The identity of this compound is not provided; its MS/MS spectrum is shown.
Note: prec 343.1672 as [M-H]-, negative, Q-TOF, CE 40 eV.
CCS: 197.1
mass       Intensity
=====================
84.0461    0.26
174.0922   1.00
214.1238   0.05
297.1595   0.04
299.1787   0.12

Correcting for [M-H]-, the parent compound comes out at 343.1672 + 1.0073 = 344.1745 Da.
My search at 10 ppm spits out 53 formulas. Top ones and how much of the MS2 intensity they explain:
C12H24N8O2S +0.5 ppm, 100%
C19H24N2O4 +2.5 ppm, 100%
C9H22F2N8O4 +3.7 ppm, 100%
C13H25N6O3P +5.5 ppm, 100%
Tie-break: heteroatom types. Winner C19H24N2O4 (+2.5 ppm, RDBE 9); runner-up C12H24N8O2S needs more element kinds.
Given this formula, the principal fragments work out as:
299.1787 C18H23N2O2-, loss of carbon dioxide (CO2)
297.1595 C18H21N2O2-, loss of formic acid (or H2O + CO) (CH2O2)
214.1238 C14H16NO-, loss of C5H7NO3
174.0922 C11H12NO-, loss of C8H11NO3
84.0461 C4H6NO-, loss of C15H17NO3
Correct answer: C(c1ccc(C(=O)NC2(C(=O)O)CCCCC2)cc1)N1CCCC1=O with formula C19H24N2O4
